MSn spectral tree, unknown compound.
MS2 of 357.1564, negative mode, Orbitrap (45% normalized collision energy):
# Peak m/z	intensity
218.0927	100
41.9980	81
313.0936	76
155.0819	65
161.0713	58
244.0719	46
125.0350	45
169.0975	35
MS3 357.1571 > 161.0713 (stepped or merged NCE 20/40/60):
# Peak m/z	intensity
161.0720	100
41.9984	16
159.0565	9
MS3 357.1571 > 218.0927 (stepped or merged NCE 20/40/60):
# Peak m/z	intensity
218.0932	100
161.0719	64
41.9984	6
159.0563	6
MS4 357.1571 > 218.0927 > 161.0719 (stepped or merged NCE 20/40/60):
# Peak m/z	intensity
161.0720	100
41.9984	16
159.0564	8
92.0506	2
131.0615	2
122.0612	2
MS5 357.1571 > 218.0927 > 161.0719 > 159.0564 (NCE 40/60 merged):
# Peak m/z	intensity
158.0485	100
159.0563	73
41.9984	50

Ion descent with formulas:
C18H21N4O4- -(C9H12N2O3)-> C9H9N2O-
C18H21N4O4- -(C7H9NO2)-> C11H12N3O2- -(C2H3NO)-> C9H9N2O- -(H2)-> C9H7N2O-
What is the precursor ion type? [M-H]-
What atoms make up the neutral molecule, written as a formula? C18H22N4O4
Resolved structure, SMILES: CCC1(CC)NC(=O)N(CC(=O)Nc2ccc3c(c2)C(=O)NCC3)C1=O
